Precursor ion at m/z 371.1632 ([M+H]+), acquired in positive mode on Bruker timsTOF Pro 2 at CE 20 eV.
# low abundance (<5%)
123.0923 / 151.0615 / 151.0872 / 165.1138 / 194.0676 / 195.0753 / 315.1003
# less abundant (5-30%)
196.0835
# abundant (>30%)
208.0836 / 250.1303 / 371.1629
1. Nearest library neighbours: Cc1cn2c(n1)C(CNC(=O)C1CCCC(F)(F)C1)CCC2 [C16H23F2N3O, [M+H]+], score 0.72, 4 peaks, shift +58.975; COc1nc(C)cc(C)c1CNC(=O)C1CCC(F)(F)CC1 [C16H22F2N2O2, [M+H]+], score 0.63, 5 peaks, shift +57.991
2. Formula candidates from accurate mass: C18H19FN6O2 (+1.5 ppm), C23H21F3O (+4.0 ppm), C18H22N6OS (-4.5 ppm), C19H28FO2PS (+7.4 ppm), C16H29Cl2FN2O2 (-8.3 ppm); 85 CHNOPSFCl formulas within 10 ppm
3. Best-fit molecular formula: C18H19FN6O2
4. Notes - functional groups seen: benzene ring; imidazole; pyrimidine; aryl fluoride
5. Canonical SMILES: CCCCn1c2c(=O)n(C)c(=O)n(C)c2n2c(-c3ccc(F)cc3)nnc12
